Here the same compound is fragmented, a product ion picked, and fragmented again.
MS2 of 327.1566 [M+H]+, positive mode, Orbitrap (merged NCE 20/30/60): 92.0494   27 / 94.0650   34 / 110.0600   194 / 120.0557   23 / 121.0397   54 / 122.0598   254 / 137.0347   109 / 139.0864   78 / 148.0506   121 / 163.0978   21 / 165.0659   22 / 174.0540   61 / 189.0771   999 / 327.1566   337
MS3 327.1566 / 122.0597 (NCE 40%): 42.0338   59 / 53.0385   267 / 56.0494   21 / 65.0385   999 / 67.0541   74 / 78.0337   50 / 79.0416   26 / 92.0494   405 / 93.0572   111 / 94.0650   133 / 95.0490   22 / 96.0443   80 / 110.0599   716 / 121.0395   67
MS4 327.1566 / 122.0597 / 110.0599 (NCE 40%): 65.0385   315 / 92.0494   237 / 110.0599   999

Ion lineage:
C16H19N6O2+, minus C9H11N5O gives C7H8NO+, minus C gives C6H8NO+
1. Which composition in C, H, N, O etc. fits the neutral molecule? C16H18N6O2
2. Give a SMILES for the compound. COc1ncccc1CNC(=O)Nc1cnc2c(c1)c(C)nn2C
